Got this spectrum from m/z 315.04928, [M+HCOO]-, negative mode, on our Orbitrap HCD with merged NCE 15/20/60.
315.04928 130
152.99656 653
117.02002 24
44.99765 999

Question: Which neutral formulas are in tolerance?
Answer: C13H9F3O3 (+2.6 ppm), C10H11ClN4O3 (-3.3 ppm), C11H11F5S (+3.4 ppm); 20 CHNOPSFCl formulas within 5 ppm
Question: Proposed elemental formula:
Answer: C10H11ClN4O3
Question: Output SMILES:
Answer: OCC1OC(n2cnc3c(Cl)ncnc32)CC1O
